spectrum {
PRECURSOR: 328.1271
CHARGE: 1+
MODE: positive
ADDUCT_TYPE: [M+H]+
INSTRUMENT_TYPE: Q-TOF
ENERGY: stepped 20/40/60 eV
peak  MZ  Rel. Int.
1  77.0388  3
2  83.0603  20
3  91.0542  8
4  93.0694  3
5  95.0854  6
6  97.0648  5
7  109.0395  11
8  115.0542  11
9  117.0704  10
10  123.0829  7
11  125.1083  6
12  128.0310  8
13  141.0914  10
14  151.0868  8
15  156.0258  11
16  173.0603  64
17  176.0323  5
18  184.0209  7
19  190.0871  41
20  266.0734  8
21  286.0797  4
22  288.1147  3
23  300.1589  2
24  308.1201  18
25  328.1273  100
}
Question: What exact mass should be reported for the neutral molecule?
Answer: 327.1195
Question: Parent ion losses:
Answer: FH (hydrogen fluoride) to 308.1201
Question: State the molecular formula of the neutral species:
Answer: C15H16F3N3O2
Question: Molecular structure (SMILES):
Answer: CC(C)c1cc(C(=O)Nc2ccc(O)c(C(F)(F)F)c2)n(C)n1
Question: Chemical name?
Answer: N-[4-hydroxy-3-(trifluoromethyl)phenyl]-1-methyl-3-(propan-2-yl)-1H-pyrazole-5-carboxamide
